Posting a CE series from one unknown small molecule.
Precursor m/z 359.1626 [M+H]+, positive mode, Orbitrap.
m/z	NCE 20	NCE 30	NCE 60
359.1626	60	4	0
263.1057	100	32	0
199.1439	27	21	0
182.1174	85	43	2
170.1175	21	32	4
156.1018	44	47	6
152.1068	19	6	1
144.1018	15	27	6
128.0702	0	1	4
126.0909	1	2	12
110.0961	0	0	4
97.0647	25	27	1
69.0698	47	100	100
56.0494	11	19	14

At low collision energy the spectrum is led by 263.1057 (C10H19N2O4S+); at high energy, 69.0698 (C5H9+) takes over.
Question: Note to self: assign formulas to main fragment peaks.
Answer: 263.1057 C10H19N2O4S+, 152.1068 C9H14NO+, 144.1018 C7H14NO2+, 126.0909 C7H12NO+, 97.0647 C6H9O+, 69.0698 C5H9+, 56.0494 C3H6N+
Question: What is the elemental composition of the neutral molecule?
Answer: C16H26N2O5S
Question: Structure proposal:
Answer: C1(C(=O)N2CC(S(=O)(=O)N3CCC(C(=O)O)C3CC)C2)CCCC1
